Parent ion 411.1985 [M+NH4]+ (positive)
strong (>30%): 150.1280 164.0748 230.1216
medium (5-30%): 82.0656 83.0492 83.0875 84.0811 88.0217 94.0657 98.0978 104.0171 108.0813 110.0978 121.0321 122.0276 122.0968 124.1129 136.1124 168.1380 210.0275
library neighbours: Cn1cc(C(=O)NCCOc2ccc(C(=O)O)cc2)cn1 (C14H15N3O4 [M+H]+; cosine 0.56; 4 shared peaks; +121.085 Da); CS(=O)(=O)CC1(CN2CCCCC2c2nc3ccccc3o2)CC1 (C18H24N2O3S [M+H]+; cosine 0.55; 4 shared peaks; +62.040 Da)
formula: C17H31NO5S2
smiles: CC(C)C(C(=O)N1CCC(C)S(=O)(=O)CC1)S(=O)(=O)C1CCCCC1
instrument: Bruker timsTOF Pro 2
collision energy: 60 eV
ccs: 276.4
